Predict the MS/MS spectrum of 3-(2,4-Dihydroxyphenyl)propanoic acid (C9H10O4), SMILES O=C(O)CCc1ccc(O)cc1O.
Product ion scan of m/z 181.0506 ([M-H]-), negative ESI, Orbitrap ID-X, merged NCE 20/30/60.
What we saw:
41.0028 | 20 / 71.0132 | 2 / 93.0703 | 8 / 95.0497 | 4 / 109.0289 | 14 / 121.0288 | 13 / 137.0601 | 100 / 163.0393 | 15 / 181.0499 | 55
